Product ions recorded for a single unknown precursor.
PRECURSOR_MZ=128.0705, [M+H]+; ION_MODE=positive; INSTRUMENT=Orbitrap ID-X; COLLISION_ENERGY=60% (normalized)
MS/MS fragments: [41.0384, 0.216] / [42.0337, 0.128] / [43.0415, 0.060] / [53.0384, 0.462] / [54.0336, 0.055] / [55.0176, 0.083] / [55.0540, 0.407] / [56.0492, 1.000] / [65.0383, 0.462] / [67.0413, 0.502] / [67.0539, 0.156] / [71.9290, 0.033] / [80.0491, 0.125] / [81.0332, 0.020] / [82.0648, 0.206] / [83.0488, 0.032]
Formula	C6H9NO2
Smiles	O=C(O)C12CC(CN1)C2
Name	2-Azabicyclo[2.1.1]hexane-1-carboxylic acid
